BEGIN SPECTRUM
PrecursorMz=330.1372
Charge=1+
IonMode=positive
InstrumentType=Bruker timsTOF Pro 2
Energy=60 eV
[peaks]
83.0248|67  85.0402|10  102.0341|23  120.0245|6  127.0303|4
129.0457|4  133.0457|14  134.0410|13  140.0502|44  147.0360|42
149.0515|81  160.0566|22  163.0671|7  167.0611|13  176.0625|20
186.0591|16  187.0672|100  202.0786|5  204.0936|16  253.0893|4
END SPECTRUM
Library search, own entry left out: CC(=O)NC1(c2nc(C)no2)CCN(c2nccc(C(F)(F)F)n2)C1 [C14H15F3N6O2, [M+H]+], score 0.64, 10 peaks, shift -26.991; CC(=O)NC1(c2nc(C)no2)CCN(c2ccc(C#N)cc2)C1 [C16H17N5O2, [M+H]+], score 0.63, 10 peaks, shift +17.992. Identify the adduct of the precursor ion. [M+H]+. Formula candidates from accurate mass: C16H16FN5O2 (+3.4 ppm), C12H25Cl2N3O3 (+8.0 ppm), C13H17F6N3 (-8.3 ppm), C21H16FN3 (-8.8 ppm), C15H24ClN3OS (-8.9 ppm); 44 CHNOPSFCl formulas within 10 ppm. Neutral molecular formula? C16H16FN5O2. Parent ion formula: C16H17FN5O2+. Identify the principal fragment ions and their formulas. 204.0936 C11H11FN3+; 187.0672 C11H8FN2+; 186.0591 C11H7FN2+; 160.0566 C10H7FN+; 149.0515 C8H6FN2+; 147.0360 C8H4FN2+; 133.0457 C9H6F+; 102.0341 C7H4N+. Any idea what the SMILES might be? CC(=O)NC1(c2nc(C)no2)CCN(c2ccc(C#N)cc2F)C1.
